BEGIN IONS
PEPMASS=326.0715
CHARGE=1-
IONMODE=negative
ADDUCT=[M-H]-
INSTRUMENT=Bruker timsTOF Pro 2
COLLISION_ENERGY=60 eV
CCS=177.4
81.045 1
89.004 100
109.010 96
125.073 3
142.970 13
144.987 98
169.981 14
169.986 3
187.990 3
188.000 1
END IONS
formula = C14H15ClFN3O3
precursor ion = C14H14ClFN3O3-
smiles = CC(C)c1noc(CCNC(=O)c2cc(F)cc(Cl)c2O)n1
